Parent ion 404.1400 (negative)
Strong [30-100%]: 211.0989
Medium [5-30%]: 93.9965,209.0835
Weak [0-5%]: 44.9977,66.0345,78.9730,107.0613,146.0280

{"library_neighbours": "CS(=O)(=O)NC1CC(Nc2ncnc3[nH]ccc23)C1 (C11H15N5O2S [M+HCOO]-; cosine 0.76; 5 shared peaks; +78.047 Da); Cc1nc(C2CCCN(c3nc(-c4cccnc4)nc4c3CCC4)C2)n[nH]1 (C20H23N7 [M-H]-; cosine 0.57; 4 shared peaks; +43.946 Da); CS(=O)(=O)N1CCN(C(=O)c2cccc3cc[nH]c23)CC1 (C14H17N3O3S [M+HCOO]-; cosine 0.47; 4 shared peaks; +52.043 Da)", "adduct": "[M+HCOO]-", "neutral_mass": "359.1416", "formula": "C17H21N5O2S", "fragments": "211.0989 C12H11N4-; 209.0835 C12H9N4-; 93.9965 CH4NO2S-", "smiles": "CS(=O)(=O)NC1CC(Nc2nc(-c3cccnc3)nc3c2CCC3)C1", "instrument": "Orbitrap ID-X", "collision_energy": "60% (normalized)"}
